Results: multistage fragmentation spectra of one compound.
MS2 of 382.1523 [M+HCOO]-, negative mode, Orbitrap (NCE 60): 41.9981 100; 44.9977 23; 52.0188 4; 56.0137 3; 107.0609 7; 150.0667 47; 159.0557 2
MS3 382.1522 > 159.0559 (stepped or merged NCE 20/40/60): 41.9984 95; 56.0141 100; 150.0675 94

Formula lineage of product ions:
C19H20N5O4- -(C10H13N3O3)-> C9H7N2O-
Predicted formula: C18H19N5O2
Suggested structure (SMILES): CC(Cc1nc(-c2ccccc2)no1)NC(=O)c1n[nH]c2c1CCC2
